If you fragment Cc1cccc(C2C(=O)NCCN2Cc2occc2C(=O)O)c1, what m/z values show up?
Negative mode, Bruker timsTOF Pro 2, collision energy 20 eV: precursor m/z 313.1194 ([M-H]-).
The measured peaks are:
81.034   36 C5H5O-; 124.016   15 C6H4O3-; 124.040   4 C6H6NO2-; 125.024   99 C6H5O3-; 137.071   4 C7H9N2O-; 156.082   4 C11H10N-; 187.087   100 C11H11N2O-; 198.093   40 C13H12NO-; 200.109   3 C13H14NO-; 226.121   5 C15H16NO-; 269.130   25 C16H17N2O2-; 313.118   86 C17H17N2O4-
